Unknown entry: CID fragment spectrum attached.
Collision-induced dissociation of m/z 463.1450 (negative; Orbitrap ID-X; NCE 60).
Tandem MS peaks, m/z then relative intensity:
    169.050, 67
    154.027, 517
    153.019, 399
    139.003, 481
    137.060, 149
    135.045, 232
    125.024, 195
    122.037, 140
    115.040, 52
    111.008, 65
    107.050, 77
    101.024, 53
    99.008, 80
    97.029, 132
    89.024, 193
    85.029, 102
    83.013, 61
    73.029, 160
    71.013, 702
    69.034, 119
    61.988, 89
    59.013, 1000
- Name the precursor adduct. [M-H]-
- Give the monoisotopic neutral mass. 464.1530
- State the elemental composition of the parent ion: C19H27O13-
- Which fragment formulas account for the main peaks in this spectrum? 154.027 C7H6O4-, 153.019 C7H5O4-, 139.003 C6H3O4-, 135.045 C8H7O2-, 125.024 C6H5O3-, 89.024 C3H5O3-, 71.013 C3H3O2-, 59.013 C2H3O2-
- Peak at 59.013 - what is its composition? C2H3O2-
- Precursor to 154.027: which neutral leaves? C12H21O9
- Key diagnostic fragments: 59.013 = acetate or sugar cross-ring ion
- Which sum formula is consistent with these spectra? C19H28O13
- Degree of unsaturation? 6
- What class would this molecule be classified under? Organic oxygen compounds > Organooxygen compounds > Carbohydrates and carbohydrate conjugates
- Detected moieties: phenol, alcohol, methoxy, glycoside, benzene ring
- Canonical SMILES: COc1cc(OC2OC(COC3OCC(O)(CO)C3O)C(O)C(O)C2O)cc(OC)c1O
